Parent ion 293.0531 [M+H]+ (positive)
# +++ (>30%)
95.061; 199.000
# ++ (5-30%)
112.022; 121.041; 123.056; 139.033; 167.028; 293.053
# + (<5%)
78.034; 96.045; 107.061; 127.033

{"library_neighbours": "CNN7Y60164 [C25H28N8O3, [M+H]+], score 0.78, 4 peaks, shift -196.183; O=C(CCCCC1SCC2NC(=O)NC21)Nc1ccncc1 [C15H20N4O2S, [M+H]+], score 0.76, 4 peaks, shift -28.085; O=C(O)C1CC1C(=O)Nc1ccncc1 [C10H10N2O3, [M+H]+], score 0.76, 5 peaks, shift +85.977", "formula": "C12H12N4OS2", "precursor_ion": "C12H13N4OS2+", "fragments": "199.000 C7H7N2OS2+, 167.028 C7H7N2OS+, 139.033 C6H7N2S+, 123.056 C6H7N2O+, 121.041 C6H5N2O+, 95.061 C5H7N2+, 78.034 C5H4N+", "name": "2-[(5-cyclopropyl-1,3,4-thiadiazol-2-yl)sulfanyl]-N-(pyridin-4-yl)acetamide", "smiles": "O=C(CSc1nnc(C2CC2)s1)Nc1ccncc1", "instrument": "Bruker timsTOF Pro 2", "collision_energy": "stepped 20/40/60 eV", "ccs": "168.7"}
